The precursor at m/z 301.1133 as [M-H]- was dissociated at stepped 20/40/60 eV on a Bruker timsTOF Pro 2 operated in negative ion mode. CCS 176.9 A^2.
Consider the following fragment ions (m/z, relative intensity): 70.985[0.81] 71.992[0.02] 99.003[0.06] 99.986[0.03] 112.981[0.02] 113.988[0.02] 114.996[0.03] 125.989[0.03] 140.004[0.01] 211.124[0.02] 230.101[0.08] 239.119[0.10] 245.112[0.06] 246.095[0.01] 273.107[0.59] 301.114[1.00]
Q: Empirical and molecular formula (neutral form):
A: C15H18N4OS
Q: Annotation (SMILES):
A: Cc1ccc(C)c(C2CCCN2C(=O)Nc2cnns2)c1
